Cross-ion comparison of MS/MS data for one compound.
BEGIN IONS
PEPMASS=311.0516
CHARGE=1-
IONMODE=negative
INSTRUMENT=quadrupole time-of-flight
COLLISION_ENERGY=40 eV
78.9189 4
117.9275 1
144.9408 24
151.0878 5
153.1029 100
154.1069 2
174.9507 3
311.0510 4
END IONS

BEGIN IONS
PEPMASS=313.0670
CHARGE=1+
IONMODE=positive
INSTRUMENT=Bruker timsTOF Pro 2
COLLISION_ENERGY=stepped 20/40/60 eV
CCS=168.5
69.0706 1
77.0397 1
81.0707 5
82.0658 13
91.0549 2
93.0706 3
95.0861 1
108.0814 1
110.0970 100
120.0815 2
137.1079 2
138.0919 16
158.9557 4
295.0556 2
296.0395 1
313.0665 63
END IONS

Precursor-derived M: 312.0589 from 311.0516 as [M-H]-, 312.0597 from 313.0670 as [M+H]+.
Q: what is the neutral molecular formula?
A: C12H17BrN4O
Q: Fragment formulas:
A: from the [M+H]+ precursor, 158.9557 C4H4BrN2+, 138.0919 C8H12NO+, 110.0970 C7H12N+, 82.0658 C5H8N+, 81.0707 C6H9+
Q: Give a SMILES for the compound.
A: O=C(NCc1[nH]ncc1Br)C12CCCC1NCC2
